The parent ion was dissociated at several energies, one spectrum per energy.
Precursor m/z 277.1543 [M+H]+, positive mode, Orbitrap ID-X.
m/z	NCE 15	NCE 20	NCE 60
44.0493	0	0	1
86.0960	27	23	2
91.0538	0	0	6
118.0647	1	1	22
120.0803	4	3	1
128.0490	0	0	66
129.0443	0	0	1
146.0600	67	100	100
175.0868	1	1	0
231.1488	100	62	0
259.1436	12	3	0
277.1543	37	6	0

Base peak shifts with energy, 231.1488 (C14H19N2O+) first, then 146.0600 (C9H8NO+) at the top of the ramp.
Major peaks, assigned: 259.1436 C15H19N2O2+, 231.1488 C14H19N2O+, 146.0600 C9H8NO+, 128.0490 C9H6N+, 118.0647 C8H8N+, 86.0960 C5H12N+. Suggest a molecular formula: C15H20N2O3. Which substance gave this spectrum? (Indoline-1-carbonyl)-L-leucine. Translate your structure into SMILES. N1(C(=O)NC(CC(C)C)C(=O)O)CCc2ccccc21.
